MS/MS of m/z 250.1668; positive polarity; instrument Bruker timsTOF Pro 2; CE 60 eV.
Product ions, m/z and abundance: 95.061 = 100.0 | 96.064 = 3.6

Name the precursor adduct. [M+H]+. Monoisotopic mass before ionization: 249.1590. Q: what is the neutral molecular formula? C12H19N5O. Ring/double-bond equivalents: 6. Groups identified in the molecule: pyrazole. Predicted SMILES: Cn1cc(CNc2nnc(CC(C)(C)C)o2)cn1.
